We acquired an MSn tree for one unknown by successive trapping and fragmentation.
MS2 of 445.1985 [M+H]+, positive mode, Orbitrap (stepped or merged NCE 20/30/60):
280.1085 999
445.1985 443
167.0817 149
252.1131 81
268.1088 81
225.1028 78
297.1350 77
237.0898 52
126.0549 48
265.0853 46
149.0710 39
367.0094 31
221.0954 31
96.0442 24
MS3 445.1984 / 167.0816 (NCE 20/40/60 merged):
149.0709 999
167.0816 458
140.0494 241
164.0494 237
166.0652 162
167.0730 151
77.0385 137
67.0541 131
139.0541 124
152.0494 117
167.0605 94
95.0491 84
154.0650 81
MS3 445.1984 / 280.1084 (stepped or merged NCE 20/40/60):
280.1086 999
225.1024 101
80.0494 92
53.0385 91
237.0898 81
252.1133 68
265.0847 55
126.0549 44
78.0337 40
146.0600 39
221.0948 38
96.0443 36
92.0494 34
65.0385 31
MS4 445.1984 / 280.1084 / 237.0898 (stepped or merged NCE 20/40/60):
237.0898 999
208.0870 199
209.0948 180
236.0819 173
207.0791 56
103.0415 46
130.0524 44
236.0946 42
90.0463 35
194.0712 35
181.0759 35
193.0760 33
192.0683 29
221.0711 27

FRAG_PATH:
C24H25N6O3+, minus C8H11N3O gives C16H14N3O2+
- Elemental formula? C24H24N6O3
- Structure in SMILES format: COc1ccc(-c2cc3nc4c(c(=O)n3[nH]2)CN(C(=O)c2n[nH]c3c2CCCC3)CC4)cc1
